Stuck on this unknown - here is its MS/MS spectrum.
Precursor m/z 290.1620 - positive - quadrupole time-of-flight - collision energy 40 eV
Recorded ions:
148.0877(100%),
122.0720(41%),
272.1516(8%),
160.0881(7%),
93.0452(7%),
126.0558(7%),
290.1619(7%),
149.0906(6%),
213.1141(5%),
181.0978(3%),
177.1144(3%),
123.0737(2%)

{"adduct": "[M+H]+", "precursor_ion": "C14H20N5O2+", "fragments": "272.1516 C14H18N5O+, 213.1141 C12H13N4+, 181.0978 C9H13N2O2+, 160.0881 C9H10N3+, 148.0877 C8H10N3+, 126.0558 C6H8NO2+, 122.0720 C6H8N3+, 93.0452 C5H5N2+", "formula": "C14H19N5O2", "smiles": "CNC(=O)C1CC(=O)N(C2CN(c3ncc(C)cn3)C2)C1"}
